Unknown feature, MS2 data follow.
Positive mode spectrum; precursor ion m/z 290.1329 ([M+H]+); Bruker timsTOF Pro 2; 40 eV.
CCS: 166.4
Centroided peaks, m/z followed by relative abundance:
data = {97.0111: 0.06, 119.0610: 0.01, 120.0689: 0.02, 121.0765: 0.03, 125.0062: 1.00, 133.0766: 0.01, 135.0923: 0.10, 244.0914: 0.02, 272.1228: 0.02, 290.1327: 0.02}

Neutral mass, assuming [M+H]+: 290.1329 - 1.0073 = 289.1256 Da.
Accurate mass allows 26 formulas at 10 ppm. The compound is C15H19N3OS (+2.6 ppm, 8 rings plus double bonds).
The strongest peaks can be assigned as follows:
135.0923 C8H11N2+, loss of C7H9NOS
125.0062 C6H5OS+, loss of C9H15N3
97.0111 C5H5S+, loss of C10H15N3O
Our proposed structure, Cc1cscc1C(=O)N(C)CC1CCn2ccnc2C1, matches the formula C15H19N3OS.
